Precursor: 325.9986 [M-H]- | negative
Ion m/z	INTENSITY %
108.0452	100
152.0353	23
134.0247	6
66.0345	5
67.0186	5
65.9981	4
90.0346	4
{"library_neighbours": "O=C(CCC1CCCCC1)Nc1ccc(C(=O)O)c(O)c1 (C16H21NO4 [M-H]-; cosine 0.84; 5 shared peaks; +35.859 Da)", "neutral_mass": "327.0065", "formula": "C14H11Cl2NO4", "fragments": "152.0353 C7H6NO3-; 134.0247 C7H4NO2-; 108.0452 C6H6NO-", "smiles": "O=C(O)c1ccc(NCc2cc(Cl)cc(Cl)c2O)cc1O", "instrument": "Orbitrap ID-X", "collision_energy": "NCE 60%"}
